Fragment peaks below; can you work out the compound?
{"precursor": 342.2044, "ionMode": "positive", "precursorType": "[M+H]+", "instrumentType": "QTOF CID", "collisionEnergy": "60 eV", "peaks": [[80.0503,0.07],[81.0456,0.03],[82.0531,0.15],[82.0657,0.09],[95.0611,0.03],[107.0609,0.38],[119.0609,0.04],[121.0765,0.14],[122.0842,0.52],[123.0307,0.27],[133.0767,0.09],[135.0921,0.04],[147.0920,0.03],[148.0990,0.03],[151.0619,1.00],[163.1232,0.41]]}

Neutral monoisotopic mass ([M+H]+): 342.2044 - 1.0073 = 341.1971 Da
Of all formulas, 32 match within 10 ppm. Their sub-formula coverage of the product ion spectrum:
C14H24FN7O2 -1.3 ppm, 100%
C17H23N7O +2.1 ppm, 100%
C17H31N3S2 +3.5 ppm, 100%
Coverage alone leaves C17H23N7O and C17H31N3S2 tied. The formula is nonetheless C17H23N7O (+2.1 ppm, RDBE 10).
Taking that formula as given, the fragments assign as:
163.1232 C10H15N2+, loss of C7H9N5O
151.0619 C6H7N4O+, loss of C11H17N3
133.0767 C8H9N2+, loss of C9H15N5O
123.0307 C4H3N4O+, loss of C13H21N3
122.0842 C7H10N2+, loss of C10H14N5O
121.0765 C7H9N2+, loss of C10H15N5O
107.0609 C6H7N2+, loss of C11H17N5O
82.0657 C5H8N+, loss of C12H16N6O
82.0531 C4H6N2+, loss of C13H18N5O
Bond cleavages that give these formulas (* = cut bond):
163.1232 *C(c1nccn1C1CC1)C(*)(C)C
151.0619 *C(=O)c1nc2n(n1)CCCN2
122.0842 *C(*)c1nccn1C1CC1
121.0765 *C(*)c1nccn1C1CC1
Identified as CC1(C)CN(C(=O)c2nc3n(n2)CCCN3)C1c1nccn1C1CC1 (molecular formula C17H23N7O).
